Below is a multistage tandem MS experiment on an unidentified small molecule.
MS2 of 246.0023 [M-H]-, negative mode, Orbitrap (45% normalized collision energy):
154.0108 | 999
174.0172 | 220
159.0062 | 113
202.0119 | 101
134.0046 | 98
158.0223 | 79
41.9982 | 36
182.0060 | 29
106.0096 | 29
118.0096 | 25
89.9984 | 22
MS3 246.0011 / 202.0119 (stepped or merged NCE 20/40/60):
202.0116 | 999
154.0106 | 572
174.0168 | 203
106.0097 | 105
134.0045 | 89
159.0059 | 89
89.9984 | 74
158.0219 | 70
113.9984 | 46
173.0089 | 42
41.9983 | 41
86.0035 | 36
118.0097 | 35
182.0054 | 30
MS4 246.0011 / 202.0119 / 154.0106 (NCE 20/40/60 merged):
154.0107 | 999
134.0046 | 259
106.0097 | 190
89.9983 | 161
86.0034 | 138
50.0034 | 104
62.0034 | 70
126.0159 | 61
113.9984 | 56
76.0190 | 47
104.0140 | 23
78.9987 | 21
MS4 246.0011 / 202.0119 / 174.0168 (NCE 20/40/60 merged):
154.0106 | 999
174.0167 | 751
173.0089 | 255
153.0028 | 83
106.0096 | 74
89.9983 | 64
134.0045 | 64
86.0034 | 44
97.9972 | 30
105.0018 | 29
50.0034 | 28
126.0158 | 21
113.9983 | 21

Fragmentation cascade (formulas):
C9H3F3NO4-, minus CO2 gives C8H3F3NO2-, minus CHFO gives C7H2F2NO-
C9H3F3NO4-, minus CO2 gives C8H3F3NO2-, minus CO gives C7H3F3NO-
So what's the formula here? C9H4F3NO4. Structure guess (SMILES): FC(F)(F)c1cc(=O)[nH]c2oc(C(=O)O)cc12.
